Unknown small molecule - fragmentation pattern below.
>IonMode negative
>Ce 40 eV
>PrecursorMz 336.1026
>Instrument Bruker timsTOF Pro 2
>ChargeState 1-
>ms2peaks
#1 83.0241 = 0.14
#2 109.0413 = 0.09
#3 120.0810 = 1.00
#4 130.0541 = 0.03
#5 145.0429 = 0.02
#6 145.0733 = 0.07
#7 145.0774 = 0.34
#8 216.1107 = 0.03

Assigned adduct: [M-H]-. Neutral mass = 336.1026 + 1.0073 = 337.1099 Da.
Mass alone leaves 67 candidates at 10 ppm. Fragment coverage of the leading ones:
C13H13F2N7O2 0.0 ppm, 100%
C15H19N3O4S +0.7 ppm, 100%
C12H20FN3O5S -2.7 ppm, 100%
C10H14F3N7O3 -3.4 ppm, 100%
C12H17F2N3O6 +4.0 ppm, 100%
Candidates C15H19N3O4S and C13H13F2N7O2 share identical fragment coverage; final call C15H19N3O4S (+0.7 ppm, RDBE 8).
Main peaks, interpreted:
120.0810 C8H10N-, loss of C7H8N2O4S
83.0241 C3H3N2O-, loss of C12H15NO3S
Fragment-to-structure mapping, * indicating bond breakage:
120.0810 *Nc1ccc(CC)cc1
83.0241 *c1noc(C)n1
Annotated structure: N-(4-ethylphenyl)-2-[(5-methyl-1,2,4-oxadiazol-3-yl)methanesulfonyl]propanamide (C15H19N3O4S), CCc1ccc(NC(=O)C(C)S(=O)(=O)Cc2noc(C)n2)cc1
